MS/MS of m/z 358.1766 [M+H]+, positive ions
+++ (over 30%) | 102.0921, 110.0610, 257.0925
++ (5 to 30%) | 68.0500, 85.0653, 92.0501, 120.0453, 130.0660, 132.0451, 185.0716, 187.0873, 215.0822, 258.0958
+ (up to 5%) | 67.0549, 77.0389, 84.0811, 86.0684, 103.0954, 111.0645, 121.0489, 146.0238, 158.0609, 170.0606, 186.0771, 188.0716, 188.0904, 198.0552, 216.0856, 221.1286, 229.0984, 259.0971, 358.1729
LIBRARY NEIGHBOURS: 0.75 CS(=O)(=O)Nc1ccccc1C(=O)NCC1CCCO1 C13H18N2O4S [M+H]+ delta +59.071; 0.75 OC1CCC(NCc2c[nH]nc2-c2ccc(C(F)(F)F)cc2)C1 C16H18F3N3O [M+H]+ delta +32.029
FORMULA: C19H23N3O4
PRECURSOR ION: C19H24N3O4+
FRAGMENTS: 257.0925 C14H13N2O3+, 110.0610 C6H8NO+, 102.0921 C5H12NO+
NAME: 2-[2-(3,5-dimethyl-1,2-oxazol-4-yl)acetamido]-N-[(oxolan-2-yl)methyl]benzamide
SMILES: Cc1noc(C)c1CC(=O)Nc1ccccc1C(=O)NCC1CCCO1
INSTRUMENT: Bruker timsTOF Pro 2
COLLISION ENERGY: stepped 20/40/60 eV
CCS: 180.5
